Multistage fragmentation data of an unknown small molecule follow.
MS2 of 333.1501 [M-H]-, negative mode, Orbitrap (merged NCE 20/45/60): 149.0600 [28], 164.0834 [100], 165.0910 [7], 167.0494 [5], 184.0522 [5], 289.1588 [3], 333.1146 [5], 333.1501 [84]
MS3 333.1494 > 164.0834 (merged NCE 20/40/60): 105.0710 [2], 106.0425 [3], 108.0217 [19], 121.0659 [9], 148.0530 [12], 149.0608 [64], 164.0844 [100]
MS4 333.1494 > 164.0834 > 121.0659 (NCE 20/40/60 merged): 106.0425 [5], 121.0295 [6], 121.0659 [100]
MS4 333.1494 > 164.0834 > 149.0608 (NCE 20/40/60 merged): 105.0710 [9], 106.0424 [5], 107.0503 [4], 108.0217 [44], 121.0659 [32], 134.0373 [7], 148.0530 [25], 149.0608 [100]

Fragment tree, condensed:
C22H21O3- -(C12H9O)-> C10H12O2- -(C2H3O)-> C8H9O-
C22H21O3- -(C12H9O)-> C10H12O2- -(CH3)-> C9H9O2-
What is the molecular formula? C22H22O3. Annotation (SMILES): CC(C)(C)c1cc(OC(=O)Cc2cccc3ccccc23)ccc1O.
